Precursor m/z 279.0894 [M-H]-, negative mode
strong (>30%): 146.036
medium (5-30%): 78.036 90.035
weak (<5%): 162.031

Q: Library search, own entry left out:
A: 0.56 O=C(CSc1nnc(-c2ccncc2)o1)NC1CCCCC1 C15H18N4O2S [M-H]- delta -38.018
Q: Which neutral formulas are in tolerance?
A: C9H18Cl2N6 (-1.2 ppm), C12H13FN4O3 (-1.8 ppm), C15H12N4O2 (+2.3 ppm), C7H13F5N4O2 (+2.9 ppm), C14H17ClN2O2 (-4.2 ppm); 29 CHNOPSFCl formulas within 10 ppm
Q: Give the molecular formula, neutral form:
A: C15H12N4O2
Q: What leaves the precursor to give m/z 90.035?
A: C9H7N3O2
Q: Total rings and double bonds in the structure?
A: 12
Q: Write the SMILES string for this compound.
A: Cc1ccc(-c2nonc2NC(=O)c2cccnc2)cc1
Q: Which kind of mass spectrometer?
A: Bruker timsTOF Pro 2
Q: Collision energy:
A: 40 eV
Q: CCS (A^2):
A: 165.2
